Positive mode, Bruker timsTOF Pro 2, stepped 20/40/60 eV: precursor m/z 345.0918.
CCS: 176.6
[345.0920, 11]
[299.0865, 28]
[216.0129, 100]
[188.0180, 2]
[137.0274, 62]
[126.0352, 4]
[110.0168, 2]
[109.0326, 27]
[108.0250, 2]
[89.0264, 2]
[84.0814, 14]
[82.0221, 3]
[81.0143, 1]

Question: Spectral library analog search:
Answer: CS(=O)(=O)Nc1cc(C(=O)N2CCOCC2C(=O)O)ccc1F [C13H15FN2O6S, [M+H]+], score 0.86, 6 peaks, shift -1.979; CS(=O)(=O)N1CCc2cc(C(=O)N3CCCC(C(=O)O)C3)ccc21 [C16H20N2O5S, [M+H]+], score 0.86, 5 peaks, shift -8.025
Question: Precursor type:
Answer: [M+H]+
Question: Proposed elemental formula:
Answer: C14H17FN2O5S
Question: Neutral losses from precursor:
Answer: CH2O2 (formic acid (or H2O + CO)) to 299.0865
Question: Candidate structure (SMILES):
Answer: CC1(C(=O)O)CCCN1C(=O)c1ccc(F)c(NS(C)(=O)=O)c1
